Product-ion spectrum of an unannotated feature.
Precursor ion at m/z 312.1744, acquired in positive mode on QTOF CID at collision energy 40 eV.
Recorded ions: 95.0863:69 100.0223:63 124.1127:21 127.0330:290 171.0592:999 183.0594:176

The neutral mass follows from [M+H]+ as 312.1744 - 1.0073 = 311.1671 Da.
Within 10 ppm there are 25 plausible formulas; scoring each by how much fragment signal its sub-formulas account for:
C15H25N3O2S +1.2 ppm, 96%
C14H27ClFNO3 +2.5 ppm, 91%
C8H22FN9OS +6.2 ppm, 85%
Since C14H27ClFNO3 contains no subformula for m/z 100.0223, and C15H25N3O2S yields C4H6NS+, the latter is preferred.
On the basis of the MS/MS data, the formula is C15H25N3O2S (+1.2 ppm; 5 rings and double bonds).
Fragment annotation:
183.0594 C8H11N2OS+, loss of C7H15NO
171.0592 C7H11N2OS+, loss of C8H15NO
127.0330 C5H7N2S+, loss of C10H19NO2
100.0223 C4H6NS+, loss of C11H20N2O2
95.0863 C7H11+, loss of C8H15N3O2S
ID: OC1(CNCc2cnc(N3CCOCC3)s2)CCCCC1  FORMULA: C15H25N3O2S
Other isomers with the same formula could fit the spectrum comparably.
